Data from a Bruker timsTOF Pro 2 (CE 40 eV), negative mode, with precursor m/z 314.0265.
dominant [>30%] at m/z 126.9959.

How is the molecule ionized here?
[M-H]-
Empirical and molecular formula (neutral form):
C13H14ClNO4S
Major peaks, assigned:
126.9959 C6H4ClO-
What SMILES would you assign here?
O=C(COc1ccccc1Cl)NC1(C(=O)O)CCSC1
Chemical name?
3-[2-(2-chlorophenoxy)acetamido]thiolane-3-carboxylic acid
